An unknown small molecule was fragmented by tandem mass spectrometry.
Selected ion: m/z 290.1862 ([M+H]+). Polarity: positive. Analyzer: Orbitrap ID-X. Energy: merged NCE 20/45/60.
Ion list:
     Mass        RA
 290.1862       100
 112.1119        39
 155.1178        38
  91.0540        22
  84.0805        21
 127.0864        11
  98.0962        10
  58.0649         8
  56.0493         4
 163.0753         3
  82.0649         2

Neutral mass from [M+H]+: 290.1862 - 1.0073 = 289.1789 Da.
We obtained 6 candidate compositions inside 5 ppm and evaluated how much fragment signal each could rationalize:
C16H23N3O2 -0.4 ppm, 100%
C11H24ClN7 +2.6 ppm, 53%
C9H23N9S -2.7 ppm, 67%
C13H24FN3O3 -4.3 ppm, 84%
C9H20FN9O +5.0 ppm, 98%
Selected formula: C16H23N3O2 (error -0.4 ppm, RDBE 7).
Peak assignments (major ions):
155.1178 C8H15N2O+, loss of C8H9NO
127.0864 C6H11N2O+, loss of C10H13NO
112.1119 C7H14N+, loss of C9H10N2O2
98.0962 C6H12N+, loss of C10H12N2O2
91.0540 C7H7+, loss of C9H17N3O2; benzyl/tropylium
84.0805 C5H10N+, loss of C11H14N2O2
58.0649 C3H8N+, loss of C13H16N2O2
Substructure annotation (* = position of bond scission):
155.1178 *C(=O)NCC1CCCN1CC
127.0864 *C(=O)NCC1CCCN1*
112.1119 *CC1CCCN1CC
98.0962 *C1CCCN1CC
The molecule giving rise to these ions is c1ccc(CNC(=O)C(=O)NCC2CCCN2CC)cc1 (C16H23N3O2).
